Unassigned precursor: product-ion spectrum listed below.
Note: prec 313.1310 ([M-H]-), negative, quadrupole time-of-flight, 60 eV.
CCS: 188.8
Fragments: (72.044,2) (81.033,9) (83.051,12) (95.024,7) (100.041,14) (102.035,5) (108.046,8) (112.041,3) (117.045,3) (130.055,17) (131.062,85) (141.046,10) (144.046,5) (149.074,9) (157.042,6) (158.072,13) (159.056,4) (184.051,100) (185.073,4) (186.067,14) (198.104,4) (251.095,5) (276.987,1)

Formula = C16H18N4O3
Smiles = CC(=O)N1CC(O)CC1C(=O)Nc1cnn(-c2ccccc2)c1
Name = (2R,4R)-1-acetyl-4-hydroxy-N-(1-phenyl-1H-pyrazol-4-yl)pyrrolidine-2-carboxamide
